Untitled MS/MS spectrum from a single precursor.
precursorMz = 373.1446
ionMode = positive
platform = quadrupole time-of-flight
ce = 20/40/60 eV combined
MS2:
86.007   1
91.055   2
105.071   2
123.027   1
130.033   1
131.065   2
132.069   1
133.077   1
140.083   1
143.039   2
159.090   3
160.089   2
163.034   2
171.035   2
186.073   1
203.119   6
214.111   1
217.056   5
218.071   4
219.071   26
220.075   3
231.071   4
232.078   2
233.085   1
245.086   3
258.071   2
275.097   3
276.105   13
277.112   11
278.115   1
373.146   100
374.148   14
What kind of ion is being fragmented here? [M+H]+. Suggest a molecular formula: C17H20N6O2S. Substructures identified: aniline nitrogen, thioether, benzene ring, morpholine. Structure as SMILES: c1ccc(C)c(-n2c(SCc3noc(C)n3)nnc2N2CCOCC2)c1.
